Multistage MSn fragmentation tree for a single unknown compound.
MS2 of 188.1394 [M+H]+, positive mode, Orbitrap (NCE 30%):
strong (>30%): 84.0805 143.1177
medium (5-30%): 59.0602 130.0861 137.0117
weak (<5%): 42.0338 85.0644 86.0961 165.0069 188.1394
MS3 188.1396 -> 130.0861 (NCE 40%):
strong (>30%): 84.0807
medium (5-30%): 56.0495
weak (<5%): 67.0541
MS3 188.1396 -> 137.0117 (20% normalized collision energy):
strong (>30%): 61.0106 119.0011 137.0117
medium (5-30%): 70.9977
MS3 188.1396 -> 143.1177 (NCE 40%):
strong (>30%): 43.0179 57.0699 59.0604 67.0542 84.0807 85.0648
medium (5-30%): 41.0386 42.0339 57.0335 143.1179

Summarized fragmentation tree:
C8H18N3O2+ -(C2H6N2)-> C6H12NO2+
C8H18N3O2+ -(CH3NO)-> C7H15N2O+
{"formula": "C8H17N3O2", "smiles": "C(CCCN=C(C)N)C(N)C(=O)O", "name": "(2S)-2-amino-6-(ethanimidoylamino)hexanoic acid"}
